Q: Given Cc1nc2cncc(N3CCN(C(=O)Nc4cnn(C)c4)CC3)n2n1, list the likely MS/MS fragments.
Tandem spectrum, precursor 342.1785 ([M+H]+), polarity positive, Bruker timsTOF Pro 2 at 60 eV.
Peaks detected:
81.0449 0.37; 96.0557 0.77; 108.0566 0.37; 109.0759 0.29; 123.0672 1.00; 135.0677 0.41; 149.0825 0.28; 176.0931 0.51
CCS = 176.1
